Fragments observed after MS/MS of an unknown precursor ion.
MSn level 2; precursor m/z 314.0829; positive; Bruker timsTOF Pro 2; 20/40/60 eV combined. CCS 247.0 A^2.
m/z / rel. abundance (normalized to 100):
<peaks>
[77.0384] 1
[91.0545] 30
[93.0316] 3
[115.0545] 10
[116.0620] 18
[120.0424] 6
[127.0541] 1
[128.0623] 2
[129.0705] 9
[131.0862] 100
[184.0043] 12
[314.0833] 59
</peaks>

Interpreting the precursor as [M+Na]+ gives M = 314.0829 - 22.9892, i.e. 291.0937 Da.
Formula: C15H17NO3S, +2.6 ppm, RDBE 8 (one of 31 candidates at 10 ppm).
Fragment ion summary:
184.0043 C5H7NNaO3S+, loss of C10H10
131.0862 C10H11+, loss of C5H6NNaO3S
120.0424 C5H7NNaO+, loss of C10H10O2S
116.0620 C9H8+, loss of C6H9NNaO3S
115.0545 C9H7+, loss of C6H10NNaO3S
91.0545 C7H7+, loss of C8H10NNaO3S; benzyl/tropylium
All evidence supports C15H17NO3S with the connectivity Cc1cc(CS(=O)(=O)Cc2ccc3c(c2)CCC3)no1.
